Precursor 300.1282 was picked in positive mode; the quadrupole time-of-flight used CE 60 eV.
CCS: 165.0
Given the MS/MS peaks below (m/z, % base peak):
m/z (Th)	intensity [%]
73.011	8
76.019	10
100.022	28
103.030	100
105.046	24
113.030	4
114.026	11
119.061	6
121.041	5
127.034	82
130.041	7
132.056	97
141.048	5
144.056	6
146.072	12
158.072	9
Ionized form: [M+H]+. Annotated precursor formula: C15H18N5S+. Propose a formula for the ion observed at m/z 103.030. C6H3N2+. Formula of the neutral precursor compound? C15H17N5S. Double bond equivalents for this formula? 10. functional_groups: nitrile, pyridine, thiazole. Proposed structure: Cc1csc(N2CCCN(c3ccc(C#N)cn3)CC2)n1.
